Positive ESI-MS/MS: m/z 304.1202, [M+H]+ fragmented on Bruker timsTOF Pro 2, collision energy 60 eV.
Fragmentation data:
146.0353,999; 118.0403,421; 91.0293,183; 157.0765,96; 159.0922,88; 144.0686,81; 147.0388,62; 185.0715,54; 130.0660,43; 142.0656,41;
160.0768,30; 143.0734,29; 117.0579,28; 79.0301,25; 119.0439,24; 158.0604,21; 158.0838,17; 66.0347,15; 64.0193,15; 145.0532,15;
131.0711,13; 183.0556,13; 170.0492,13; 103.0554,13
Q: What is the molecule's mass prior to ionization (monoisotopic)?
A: 303.1120
Q: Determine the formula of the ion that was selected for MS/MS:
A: C17H14N5O+
Q: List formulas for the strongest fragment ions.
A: 159.0922 C10H11N2+, 157.0765 C10H9N2+, 146.0353 C7H4N3O+, 144.0686 C9H8N2+, 118.0403 C6H4N3+
Q: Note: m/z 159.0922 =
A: C10H11N2+
Q: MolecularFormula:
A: C17H13N5O
Q: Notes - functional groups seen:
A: amide, benzene ring, pyridine, pyrazole, pyrimidine
Q: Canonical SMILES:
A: Cc1ccc(NC(=O)c2cnn3cccnc23)c2cccnc12
